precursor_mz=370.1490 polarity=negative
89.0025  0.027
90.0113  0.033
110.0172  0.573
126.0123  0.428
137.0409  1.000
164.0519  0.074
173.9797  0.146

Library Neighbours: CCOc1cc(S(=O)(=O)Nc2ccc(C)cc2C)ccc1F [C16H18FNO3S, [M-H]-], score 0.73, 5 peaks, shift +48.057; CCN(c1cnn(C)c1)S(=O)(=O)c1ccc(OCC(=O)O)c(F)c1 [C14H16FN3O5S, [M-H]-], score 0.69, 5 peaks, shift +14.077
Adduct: [M-H]-
Candidate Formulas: C18H26FNO4S (-1.0 ppm), C8H22ClF4N9O (-2.5 ppm), C17H29Cl2F2NO (-8.5 ppm); 71 CHNOPSFCl formulas within 10 ppm
Formula: C18H26FNO4S
Groups: sulfonamide; benzene ring; aryl fluoride
Smiles: CC1(C)CCCC1NS(=O)(=O)c1ccc(OC2CCOCC2)c(F)c1
Instrument: Bruker timsTOF Pro 2
Collision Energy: 60 eV
Ccs: 193.2
